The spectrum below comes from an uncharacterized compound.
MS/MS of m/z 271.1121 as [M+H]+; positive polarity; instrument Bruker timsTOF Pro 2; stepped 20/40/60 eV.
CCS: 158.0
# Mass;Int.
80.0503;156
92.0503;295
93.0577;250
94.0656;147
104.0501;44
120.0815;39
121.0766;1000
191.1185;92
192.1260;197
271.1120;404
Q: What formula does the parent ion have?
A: C12H19N2O3S+
Q: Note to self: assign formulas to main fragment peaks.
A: 192.1260 C11H16N2O+, 121.0766 C7H9N2+, 93.0577 C6H7N+, 92.0503 C6H6N+, 80.0503 C5H6N+
Q: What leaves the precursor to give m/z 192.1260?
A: CH3O2S
Q: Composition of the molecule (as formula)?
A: C12H18N2O3S
Q: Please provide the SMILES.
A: CN(Cc1cccnc1)C(=O)C(C)(C)S(C)(=O)=O
